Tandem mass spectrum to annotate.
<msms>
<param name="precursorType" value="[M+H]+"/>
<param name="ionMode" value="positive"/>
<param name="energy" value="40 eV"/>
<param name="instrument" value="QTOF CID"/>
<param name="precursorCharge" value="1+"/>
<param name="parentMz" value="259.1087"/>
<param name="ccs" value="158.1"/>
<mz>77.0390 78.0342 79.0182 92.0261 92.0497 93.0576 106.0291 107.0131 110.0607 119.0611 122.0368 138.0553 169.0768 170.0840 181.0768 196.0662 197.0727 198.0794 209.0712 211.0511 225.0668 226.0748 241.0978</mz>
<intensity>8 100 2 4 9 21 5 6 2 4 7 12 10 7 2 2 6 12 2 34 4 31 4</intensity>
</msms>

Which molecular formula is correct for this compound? C14H14N2O3
Annotated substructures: amide, methoxy, benzene ring, pyridine
Inferred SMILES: O=C(Nc1cc(OC)ccc1OC)c1ccccn1
